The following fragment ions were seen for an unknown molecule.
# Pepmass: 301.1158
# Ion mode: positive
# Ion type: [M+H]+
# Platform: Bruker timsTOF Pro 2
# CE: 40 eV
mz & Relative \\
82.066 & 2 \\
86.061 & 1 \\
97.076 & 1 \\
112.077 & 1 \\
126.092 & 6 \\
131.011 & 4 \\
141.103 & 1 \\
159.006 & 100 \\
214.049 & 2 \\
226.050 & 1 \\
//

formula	C14H15F3N2O2
smiles	CN1CCOC2CN(C(=O)c3c(F)ccc(F)c3F)CC21
name	4-methyl-6-(2,3,6-trifluorobenzoyl)-octahydropyrrolo[3,4-b][1,4]oxazine
